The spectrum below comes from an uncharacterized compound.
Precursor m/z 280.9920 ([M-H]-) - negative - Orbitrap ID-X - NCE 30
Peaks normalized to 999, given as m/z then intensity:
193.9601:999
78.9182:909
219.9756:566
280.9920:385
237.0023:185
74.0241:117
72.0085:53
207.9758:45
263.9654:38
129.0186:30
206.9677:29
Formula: C11H11BrN2O2
Groups: carboxylic acid, primary amine, benzene ring, indole, aryl bromide
Smiles: NC(Cc1c[nH]c2cc(Br)ccc12)C(=O)O
